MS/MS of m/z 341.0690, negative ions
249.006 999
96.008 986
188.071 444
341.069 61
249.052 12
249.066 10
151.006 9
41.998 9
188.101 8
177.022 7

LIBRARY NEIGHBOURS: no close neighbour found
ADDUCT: [M-H]-
NEUTRAL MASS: 342.0771
CANDIDATE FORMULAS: C13H16Cl2N6O (0.0 ppm), C14H13F3N4OS (+0.2 ppm), C18H15ClN2O3 (-2.5 ppm), C12H20Cl2N2O5 (+3.9 ppm); 52 CHNOPSFCl formulas within 5 ppm
FORMULA: C18H15ClN2O3
FRAGMENTS: 249.006 C11H6ClN2O3-; 96.008 C4H2NO2-
RDBE: 12
GROUPS: amide, imide, benzene ring, aryl chloride
SMILES: O=C(NN1C(=O)C2C3C=CC(C4CC34)C2C1=O)c1ccc(Cl)cc1
INSTRUMENT: Orbitrap ID-X
COLLISION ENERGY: NCE 45
